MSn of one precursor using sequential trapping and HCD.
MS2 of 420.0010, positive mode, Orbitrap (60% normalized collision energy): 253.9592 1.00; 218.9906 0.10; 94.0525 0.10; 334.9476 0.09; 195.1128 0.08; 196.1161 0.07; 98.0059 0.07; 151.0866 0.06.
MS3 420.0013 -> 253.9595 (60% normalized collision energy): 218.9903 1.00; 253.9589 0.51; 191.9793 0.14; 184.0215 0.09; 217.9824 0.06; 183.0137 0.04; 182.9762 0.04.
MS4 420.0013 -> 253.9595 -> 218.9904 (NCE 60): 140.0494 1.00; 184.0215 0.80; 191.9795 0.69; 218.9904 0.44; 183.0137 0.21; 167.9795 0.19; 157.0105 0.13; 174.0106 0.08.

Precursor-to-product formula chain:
C15H16Cl2N3O3S2+ -(C4H10N2O3S)-> C11H6Cl2NS+ -(Cl)-> C11H6ClNS+
Q: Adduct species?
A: [M+H]+
Q: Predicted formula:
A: C15H15Cl2N3O3S2
Q: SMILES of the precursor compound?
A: CCCNC(=O)NS(=O)(=O)c1cnccc1Sc1ccc(Cl)c(Cl)c1
